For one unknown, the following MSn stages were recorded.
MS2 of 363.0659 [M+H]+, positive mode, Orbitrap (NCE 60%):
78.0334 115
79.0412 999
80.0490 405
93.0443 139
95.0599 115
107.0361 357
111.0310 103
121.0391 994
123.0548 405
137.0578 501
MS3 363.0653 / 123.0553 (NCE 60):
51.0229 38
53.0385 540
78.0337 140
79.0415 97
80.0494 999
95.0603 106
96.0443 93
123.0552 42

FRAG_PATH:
C16H13ClFN4O3+, minus C10H6ClFN2O2 gives C6H7N2O+
{"formula": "C16H12ClFN4O3", "smiles": "O=C(NNC1CC(=O)N(c2ccc(F)c(Cl)c2)C1=O)c1ccncc1"}
